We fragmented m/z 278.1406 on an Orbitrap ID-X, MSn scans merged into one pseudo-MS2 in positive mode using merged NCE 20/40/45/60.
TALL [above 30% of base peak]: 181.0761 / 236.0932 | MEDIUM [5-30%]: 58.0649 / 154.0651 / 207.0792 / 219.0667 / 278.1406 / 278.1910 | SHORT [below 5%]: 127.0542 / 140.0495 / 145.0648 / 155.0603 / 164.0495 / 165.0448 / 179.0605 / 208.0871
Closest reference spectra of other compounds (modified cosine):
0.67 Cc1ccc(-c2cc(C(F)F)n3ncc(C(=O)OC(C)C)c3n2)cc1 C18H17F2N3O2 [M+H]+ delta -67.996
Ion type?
[M+H]+
MolecularFormula:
C16H15N5
In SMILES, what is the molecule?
CC(C)n1nc(C#Cc2ccccc2)c2c(N)ncnc21
